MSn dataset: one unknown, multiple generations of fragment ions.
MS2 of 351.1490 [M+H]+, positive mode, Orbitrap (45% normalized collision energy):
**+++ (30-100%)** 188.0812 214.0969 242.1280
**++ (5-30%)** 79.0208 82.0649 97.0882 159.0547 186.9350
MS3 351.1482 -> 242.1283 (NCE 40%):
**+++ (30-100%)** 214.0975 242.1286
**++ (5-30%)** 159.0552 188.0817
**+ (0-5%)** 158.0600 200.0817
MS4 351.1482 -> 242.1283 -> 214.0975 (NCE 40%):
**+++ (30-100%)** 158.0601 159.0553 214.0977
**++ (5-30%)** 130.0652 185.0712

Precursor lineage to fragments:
C16H23N4O3S+ -(C2H7NO2S)-> C14H16N3O+ -(C2H4)-> C12H12N3O+
- State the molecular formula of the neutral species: C16H22N4O3S
- Can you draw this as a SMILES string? N(C)(C1CCCN(c2nc3ccccc3c(=O)n2C)C1)S(C)(=O)=O
